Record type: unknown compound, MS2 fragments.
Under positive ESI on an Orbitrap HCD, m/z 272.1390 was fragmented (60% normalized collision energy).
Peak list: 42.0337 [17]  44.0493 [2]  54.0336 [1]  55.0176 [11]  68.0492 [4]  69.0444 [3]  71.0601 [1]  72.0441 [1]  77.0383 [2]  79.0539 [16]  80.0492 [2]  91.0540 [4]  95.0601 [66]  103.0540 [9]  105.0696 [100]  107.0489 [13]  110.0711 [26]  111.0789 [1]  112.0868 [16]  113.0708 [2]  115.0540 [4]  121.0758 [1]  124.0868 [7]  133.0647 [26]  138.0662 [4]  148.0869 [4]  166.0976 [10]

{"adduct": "[M+H]+", "formula": "C15H17N3O2", "smiles": "Cc1n[nH]c(C)c1NC(=O)C1COc2ccccc2C1"}
